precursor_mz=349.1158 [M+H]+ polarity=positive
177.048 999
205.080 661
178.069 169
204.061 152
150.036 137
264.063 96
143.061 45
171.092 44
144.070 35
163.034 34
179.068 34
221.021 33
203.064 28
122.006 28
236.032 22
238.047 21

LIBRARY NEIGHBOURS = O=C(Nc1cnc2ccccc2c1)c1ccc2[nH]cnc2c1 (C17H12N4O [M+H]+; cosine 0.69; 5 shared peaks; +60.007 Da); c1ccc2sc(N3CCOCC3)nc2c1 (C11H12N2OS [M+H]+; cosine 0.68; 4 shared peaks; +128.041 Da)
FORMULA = C16H20N4OS2
PRECURSOR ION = C16H21N4OS2+
SMILES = CC(Sc1nc(N)c2c3c(sc2n1)CCCC3)C(=O)NC1CC1
INSTRUMENT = Bruker timsTOF Pro 2
COLLISION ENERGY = 60 eV
CCS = 182.6
